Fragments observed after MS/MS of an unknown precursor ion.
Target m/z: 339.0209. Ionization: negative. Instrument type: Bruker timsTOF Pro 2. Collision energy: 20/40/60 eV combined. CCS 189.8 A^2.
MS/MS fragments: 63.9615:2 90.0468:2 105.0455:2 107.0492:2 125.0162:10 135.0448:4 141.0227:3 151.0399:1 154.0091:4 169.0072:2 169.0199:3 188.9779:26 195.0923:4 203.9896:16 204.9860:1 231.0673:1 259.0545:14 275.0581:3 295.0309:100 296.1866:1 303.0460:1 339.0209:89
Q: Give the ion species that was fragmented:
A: [M-H]-
Q: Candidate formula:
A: C14H13ClN2O4S
Q: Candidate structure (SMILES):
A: Cc1cc(C(=O)O)ccc1S(=O)(=O)NCc1cc(Cl)ccn1
